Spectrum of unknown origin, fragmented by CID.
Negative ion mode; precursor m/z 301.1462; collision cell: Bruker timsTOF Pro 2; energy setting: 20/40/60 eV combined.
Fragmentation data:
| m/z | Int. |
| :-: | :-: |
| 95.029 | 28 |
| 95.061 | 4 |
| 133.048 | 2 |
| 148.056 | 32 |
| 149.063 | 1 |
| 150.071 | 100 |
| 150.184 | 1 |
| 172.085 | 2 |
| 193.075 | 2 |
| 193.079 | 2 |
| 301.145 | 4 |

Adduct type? [M-H]-. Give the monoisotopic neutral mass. 302.1543. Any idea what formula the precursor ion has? C16H18FN4O-. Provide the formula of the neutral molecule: C16H19FN4O. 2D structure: Cn1nccc1CCNC(=O)NC1CC1c1cccc(F)c1.
